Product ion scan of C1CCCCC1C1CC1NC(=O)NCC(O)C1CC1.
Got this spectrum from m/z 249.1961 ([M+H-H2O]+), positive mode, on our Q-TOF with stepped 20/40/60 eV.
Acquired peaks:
dominant (over 30%): 249.197,84.081,81.070,140.144
intermediate (5 to 30%): 67.055,123.117,79.055
minor (up to 5%): 139.087,127.087,69.057,77.039,65.039,83.085,82.066
CCS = 165.1
